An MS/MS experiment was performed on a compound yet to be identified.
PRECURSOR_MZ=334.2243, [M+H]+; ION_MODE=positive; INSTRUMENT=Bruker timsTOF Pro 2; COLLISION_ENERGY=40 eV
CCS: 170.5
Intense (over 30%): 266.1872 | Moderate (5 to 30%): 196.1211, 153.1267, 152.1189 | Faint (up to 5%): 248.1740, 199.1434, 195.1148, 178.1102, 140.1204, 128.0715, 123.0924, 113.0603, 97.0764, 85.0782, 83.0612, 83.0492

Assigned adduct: [M+H]+. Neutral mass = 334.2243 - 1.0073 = 333.2170 Da.
Note: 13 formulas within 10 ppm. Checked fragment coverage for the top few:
C17H27N5O2 +1.6 ppm, 97%
C14H28FN5O3 -1.8 ppm, 98%
C15H32N3O3P -3.3 ppm, 98%
Parsimony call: C17H27N5O2 (+1.6 ppm, RDBE 7) beats C14H28FN5O3, which covers the fragments equally but needs more heteroatom kinds.
Product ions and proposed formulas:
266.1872 C14H24N3O2+, loss of C3H4N2
199.1434 C10H19N2O2+, loss of C7H9N3
152.1189 C8H14N3+, loss of C9H14N2O2
128.0715 C6H10NO2+, loss of C11H18N4
113.0603 C6H9O2+, loss of C11H19N5
We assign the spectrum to rac-1-[(2R,3R)-3-[(1H-imidazol-1-yl)methyl]oxolane-2-carbonyl]-4-(pyrrolidin-3-yl)piperazine, formula C17H27N5O2, SMILES C1CN(C2CCNC2)CCN1C(=O)C1OCCC1Cn1ccnc1.
